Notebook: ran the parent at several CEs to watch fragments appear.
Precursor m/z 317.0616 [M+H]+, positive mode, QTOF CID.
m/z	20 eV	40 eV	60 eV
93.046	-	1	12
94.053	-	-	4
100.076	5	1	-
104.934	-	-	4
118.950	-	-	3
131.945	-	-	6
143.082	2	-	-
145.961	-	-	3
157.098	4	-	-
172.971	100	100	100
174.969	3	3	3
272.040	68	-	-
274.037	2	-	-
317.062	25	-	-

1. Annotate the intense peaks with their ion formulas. 272.040 C10H15BrN3O+; 172.971 C5H6BrN2+; 93.046 C5H5N2+
2. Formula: C11H17BrN4O2
3. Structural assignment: COC1CC(C(N)=O)N(Cc2c(Br)cnn2C)C1
